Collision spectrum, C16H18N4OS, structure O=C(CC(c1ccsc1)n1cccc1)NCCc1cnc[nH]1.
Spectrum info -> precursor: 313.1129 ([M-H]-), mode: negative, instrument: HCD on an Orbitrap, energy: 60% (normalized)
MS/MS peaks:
above 30% of base peak: m/z 152.0167 [C7H6NOS-], 66.0343 [C4H4N-], 81.0452 [C4H5N2-], 41.9980 [CNO-]
5-30%: m/z 93.0451 [C5H5N2-], 110.0717 [C5H8N3-], 151.0087
below 5%: m/z 108.0561 [C5H6N3-], 109.0109 [C6H5S-], 246.0692 [C12H12N3OS-]
